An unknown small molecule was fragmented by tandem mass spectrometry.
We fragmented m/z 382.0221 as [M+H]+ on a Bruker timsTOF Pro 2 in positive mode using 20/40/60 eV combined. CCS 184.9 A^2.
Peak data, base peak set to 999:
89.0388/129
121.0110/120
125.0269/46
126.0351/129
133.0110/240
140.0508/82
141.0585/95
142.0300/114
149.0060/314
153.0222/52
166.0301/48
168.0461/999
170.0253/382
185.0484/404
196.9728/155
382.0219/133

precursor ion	C16H13FNO5S2+
formula	C16H12FNO5S2
groups	carboxylic acid, methoxy, aniline nitrogen, sulfonamide, benzene ring, thiophene, aryl fluoride
name	4-(1-benzothiophene-3-sulfonamido)-2-fluoro-5-methoxybenzoic acid
smiles	COc1cc(C(=O)O)c(F)cc1NS(=O)(=O)c1csc2ccccc12
